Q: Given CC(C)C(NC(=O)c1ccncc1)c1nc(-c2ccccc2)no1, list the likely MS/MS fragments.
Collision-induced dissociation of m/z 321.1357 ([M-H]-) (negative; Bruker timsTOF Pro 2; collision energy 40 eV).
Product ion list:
78.036 100 C5H4N-
121.043 18
122.024 3
132.033 17 C7H4N2O-
172.052 70 C9H6N3O-
175.086 22 C10H11N2O-
